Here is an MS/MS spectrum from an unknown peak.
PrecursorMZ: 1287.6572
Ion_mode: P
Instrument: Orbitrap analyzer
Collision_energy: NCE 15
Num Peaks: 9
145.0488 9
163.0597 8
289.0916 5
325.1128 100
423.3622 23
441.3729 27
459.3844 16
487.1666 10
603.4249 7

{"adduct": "[M+H]+", "formula": "C60H102O29", "smiles": "CC(CCC(OC1OC(COC2OC(CO)C(O)C(O)C2O)C(O)C(O)C1OC1OC(CO)C(O)C(O)C1O)C(C)(C)O)C1CCC2(C)C3CC=C4C(CCC(OC5OC(CO)C(OC6OC(CO)C(O)C(O)C6O)C(O)C5O)C4(C)C)C3(C)C(O)CC12C", "name": "Isomogroside V"}
